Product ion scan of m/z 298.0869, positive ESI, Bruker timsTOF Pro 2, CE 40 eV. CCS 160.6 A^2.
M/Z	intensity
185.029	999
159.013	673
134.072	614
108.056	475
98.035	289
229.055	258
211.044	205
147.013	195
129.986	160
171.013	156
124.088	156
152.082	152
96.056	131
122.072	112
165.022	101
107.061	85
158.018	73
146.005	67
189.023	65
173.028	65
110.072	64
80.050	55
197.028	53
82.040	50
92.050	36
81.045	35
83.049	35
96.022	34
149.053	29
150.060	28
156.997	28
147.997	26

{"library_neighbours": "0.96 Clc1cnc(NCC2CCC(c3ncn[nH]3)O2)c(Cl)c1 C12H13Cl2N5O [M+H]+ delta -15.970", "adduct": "[M+H]+", "neutral_mass": "297.0793", "formula": "C12H13ClFN5O", "groups": "pyridine, aryl fluoride, aryl chloride", "smiles": "Fc1cc(Cl)cnc1NCC1CCC(c2ncn[nH]2)O1"}
